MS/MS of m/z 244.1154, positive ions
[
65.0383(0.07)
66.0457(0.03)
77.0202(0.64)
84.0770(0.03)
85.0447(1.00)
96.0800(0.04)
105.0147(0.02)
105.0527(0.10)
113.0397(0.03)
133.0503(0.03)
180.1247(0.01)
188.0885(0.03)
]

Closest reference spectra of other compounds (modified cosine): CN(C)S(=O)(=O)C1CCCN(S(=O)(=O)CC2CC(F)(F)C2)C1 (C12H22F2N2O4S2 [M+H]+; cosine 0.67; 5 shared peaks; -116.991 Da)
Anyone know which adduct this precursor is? [M+H-H2O]+
Anyone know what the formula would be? C12H17F2NO3
Ring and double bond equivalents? 4
Substructures: carboxylic acid; amide; piperidine
Proposed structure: O=C(O)C1CCCN(C(=O)C2(C(F)F)CCC2)C1
What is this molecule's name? 1-[1-(difluoromethyl)cyclobutanecarbonyl]piperidine-3-carboxylic acid
Instrument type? Bruker timsTOF Pro 2
CE: 40 eV
CCS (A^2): 144.6
